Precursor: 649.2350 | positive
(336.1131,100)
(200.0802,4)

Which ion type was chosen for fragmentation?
[2M+Na]+
Write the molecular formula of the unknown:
C17H16FN3O2
Translate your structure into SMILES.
N#CCCCOc1cccnc1NC(=O)Cc1cccc(F)c1
Name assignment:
N-[3-(3-cyanopropoxy)pyridin-2-yl]-2-(3-fluorophenyl)acetamide
MS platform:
Bruker timsTOF Pro 2
Collision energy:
stepped 20/40/60 eV
CCS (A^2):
247.7
